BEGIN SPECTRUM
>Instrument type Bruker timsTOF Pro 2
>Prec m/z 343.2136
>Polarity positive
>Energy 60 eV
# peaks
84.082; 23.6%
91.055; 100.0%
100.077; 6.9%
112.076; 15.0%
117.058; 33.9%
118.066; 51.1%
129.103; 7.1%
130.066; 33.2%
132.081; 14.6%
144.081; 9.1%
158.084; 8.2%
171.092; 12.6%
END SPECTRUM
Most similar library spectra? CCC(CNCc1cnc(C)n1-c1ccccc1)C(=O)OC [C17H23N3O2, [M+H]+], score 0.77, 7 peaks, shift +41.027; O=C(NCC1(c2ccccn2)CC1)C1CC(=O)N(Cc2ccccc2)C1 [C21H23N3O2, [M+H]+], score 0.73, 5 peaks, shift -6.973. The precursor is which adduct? [M+H]+. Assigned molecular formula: C19H26N4O2. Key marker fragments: 91.055 = benzyl/tropylium; 84.082 = tetrahydropyridinium (piperidine type). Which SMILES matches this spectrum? C1CC(C(N)=O)CN(Cc2ccccc2NCc2c(C)noc2C)C1.
